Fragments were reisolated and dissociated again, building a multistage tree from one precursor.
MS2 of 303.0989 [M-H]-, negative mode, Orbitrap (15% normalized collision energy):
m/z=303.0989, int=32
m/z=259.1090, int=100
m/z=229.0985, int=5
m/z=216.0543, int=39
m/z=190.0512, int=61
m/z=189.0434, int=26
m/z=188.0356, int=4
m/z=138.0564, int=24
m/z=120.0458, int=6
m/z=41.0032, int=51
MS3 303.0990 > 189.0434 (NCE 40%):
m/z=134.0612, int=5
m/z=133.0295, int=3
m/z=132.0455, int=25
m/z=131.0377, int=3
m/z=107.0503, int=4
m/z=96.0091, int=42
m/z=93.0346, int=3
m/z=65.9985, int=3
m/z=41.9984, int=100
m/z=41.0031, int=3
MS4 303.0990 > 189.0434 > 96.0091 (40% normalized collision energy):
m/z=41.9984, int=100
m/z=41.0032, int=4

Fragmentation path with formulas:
C15H15N2O5- -(C5H8NO2)-> C10H7NO3- -(C6H5O)-> C4H2NO2-
Question: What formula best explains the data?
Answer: C15H16N2O5
Question: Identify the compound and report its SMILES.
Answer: CC(C)c1cc(C(=O)N2CCc3occc3C2C(=O)O)on1
